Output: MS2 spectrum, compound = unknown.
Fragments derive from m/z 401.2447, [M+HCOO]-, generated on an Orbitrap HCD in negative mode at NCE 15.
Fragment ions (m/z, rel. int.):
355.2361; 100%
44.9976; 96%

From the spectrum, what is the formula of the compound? C22H32N2O2. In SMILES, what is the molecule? CC(C)C1CCC(C(=O)NC(Cc2ccccc2)C(=O)NC2CC2)CC1.
